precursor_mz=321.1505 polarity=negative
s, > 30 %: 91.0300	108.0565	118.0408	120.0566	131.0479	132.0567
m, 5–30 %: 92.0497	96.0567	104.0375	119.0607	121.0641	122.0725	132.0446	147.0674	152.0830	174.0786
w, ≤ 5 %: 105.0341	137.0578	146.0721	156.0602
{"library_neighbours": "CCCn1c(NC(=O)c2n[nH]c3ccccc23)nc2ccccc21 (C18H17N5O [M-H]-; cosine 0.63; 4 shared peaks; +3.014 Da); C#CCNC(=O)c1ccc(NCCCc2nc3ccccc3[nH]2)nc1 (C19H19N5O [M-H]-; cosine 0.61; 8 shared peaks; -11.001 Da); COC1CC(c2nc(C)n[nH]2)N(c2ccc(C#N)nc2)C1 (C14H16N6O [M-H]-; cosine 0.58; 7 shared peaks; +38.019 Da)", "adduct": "[M-H]-", "formula": "C14H22N6OS", "precursor_ion": "C14H21N6OS-", "fragments": "132.0567 C7H6N3-, 120.0566 C6H6N3-, 118.0408 C6H4N3-, 108.0565 C5H6N3-, 91.0300 C5H3N2-", "smiles": "COC1CC(c2nc(C)n[nH]2)N(c2nc(C(C)(C)C)ns2)C1", "instrument": "Bruker timsTOF Pro 2", "collision_energy": "60 eV", "ccs": "184.4"}
